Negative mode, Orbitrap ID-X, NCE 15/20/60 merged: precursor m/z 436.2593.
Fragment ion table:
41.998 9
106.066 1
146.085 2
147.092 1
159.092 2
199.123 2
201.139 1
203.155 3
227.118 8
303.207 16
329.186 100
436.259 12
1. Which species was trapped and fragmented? [M-H]-
2. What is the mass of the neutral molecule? 437.2678
3. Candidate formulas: C21H35F4N3O2 (+0.1 ppm), C22H39F3NO2P (-1.1 ppm), C18H39N5O5S (-1.4 ppm), C26H35N3O3 (-2.9 ppm), C19H35N9OS (-4.5 ppm); 29 CHNOPSFCl formulas within 5 ppm
4. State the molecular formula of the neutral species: C26H35N3O3
5. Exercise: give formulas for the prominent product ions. 329.186 C19H25N2O3-; 303.207 C18H27N2O2-; 227.118 C14H15N2O-; 41.998 CNO-
6. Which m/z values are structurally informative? 41.998 = cyanate
7. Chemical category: Benzene and substituted derivatives / N-phenylureas
8. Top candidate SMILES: c1c(C2CC2C(=O)O)ccc(N(CC(C)C)CC(C)C)c1NC(=O)Nc1ccc(C)cc1
9. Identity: IDO-IN-4
